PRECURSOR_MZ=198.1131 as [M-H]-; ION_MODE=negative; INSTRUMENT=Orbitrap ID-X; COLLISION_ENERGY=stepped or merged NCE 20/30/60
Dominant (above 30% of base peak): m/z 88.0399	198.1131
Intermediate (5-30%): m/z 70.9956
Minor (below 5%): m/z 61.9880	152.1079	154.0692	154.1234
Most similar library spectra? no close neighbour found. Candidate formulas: C10H17NO3 (-2.3 ppm). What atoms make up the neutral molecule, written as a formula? C10H17NO3. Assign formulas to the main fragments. 154.1234 C9H16NO-; 88.0399 C3H6NO2-. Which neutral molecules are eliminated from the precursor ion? CO2 (carbon dioxide) to 154.1234. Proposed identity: (2S)-2-(cyclohexylformamido)propanoic acid. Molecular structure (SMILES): CC(NC(=O)C1CCCCC1)C(=O)O.
